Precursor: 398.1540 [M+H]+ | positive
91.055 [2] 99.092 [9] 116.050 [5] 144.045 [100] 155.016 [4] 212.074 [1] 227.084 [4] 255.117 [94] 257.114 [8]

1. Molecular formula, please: C21H23N3O3S
2. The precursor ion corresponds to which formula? C21H24N3O3S+
3. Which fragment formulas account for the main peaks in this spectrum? 144.045 C9H6NO+; 116.050 C8H6N+; 99.092 C5H11N2+
4. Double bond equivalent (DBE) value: 12
5. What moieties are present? amide, sulfonamide, benzene ring, indole
6. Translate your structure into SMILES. O=S(=O)(c1ccc(C)cc1)N1CCCN(C(=O)c2c[nH]c3ccccc23)CC1
7. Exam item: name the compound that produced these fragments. 3-[4-(4-methylbenzenesulfonyl)-1,4-diazepane-1-carbonyl]-1H-indole
8. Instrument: Bruker timsTOF Pro 2
9. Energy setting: 40 eV
10. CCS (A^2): 193.0
